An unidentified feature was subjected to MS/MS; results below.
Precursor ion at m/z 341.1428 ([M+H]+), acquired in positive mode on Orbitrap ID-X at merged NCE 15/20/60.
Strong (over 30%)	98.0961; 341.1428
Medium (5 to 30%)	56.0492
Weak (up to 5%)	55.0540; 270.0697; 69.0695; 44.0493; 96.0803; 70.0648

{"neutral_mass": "340.1358", "formula": "C18H20N4OS", "smiles": "c1ccc(-n2c(SCCN3CCCC3)nnc2-c2ccco2)cc1"}
